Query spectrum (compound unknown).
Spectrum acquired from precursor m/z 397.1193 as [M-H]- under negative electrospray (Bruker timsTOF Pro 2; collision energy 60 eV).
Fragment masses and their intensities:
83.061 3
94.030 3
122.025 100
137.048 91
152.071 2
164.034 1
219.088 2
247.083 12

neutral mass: 398.1260
precursor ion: C16H21N4O6S-
formula: C16H22N4O6S
rdbe: 8
groups: amide, sulfone, methoxy, benzene ring
smiles: CCCn1c(O)nnc1S(=O)(=O)C(C)C(=O)Nc1ccc(OC)c(OC)c1
name: N-(3,4-dimethoxyphenyl)-2-[(5-hydroxy-4-propyl-4H-1,2,4-triazol-3-yl)sulfonyl]propanamide
